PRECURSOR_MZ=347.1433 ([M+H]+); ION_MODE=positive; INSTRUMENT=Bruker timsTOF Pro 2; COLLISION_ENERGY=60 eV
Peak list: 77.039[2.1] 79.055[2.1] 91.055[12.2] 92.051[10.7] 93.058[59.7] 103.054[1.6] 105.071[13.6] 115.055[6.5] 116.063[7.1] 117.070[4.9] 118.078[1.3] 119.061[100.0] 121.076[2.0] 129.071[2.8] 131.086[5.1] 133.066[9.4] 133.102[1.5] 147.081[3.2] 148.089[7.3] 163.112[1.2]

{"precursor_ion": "C18H23N2O3S+", "diagnostic_ions": "91.055 = benzyl/tropylium; 77.039 = phenyl", "formula": "C18H22N2O3S", "smiles": "S(=O)(=O)(c1cc(C(C)C)c(OC)cc1C)N1CCc2cnccc21"}
